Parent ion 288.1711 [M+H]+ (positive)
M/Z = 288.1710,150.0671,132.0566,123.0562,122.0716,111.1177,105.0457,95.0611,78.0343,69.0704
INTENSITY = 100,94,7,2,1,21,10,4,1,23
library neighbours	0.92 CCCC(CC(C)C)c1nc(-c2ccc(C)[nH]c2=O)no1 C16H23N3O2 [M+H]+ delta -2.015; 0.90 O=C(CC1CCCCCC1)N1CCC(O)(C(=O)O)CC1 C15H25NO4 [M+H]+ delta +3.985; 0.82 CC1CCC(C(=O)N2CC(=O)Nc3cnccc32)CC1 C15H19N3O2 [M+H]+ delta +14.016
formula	C16H21N3O2
precursor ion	C16H22N3O2+
fragments	150.0671 C7H8N3O+; 132.0566 C7H6N3+; 111.1177 C8H15+; 105.0457 C6H5N2+; 69.0704 C5H9+
smiles	Cc1ccc(-c2noc(C3CCC(C)(C)CC3)n2)c(=O)[nH]1
name	3-[5-(4,4-dimethylcyclohexyl)-1,2,4-oxadiazol-3-yl]-6-methyl-1,2-dihydropyridin-2-one
instrument	Bruker timsTOF Pro 2
collision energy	stepped 20/40/60 eV
ccs	172.7
